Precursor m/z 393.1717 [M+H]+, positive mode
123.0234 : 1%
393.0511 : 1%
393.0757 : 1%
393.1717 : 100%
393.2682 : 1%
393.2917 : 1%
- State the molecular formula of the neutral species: C22H21FN4O2
- What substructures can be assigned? amide, methoxy, benzene ring, piperazine, aryl fluoride
- Proposed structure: COc1ccc(-c2ccc(N3CCN(C(=O)c4cccc(F)c4)CC3)nn2)cc1
- Instrument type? Orbitrap ID-X
- Energy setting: NCE 20%
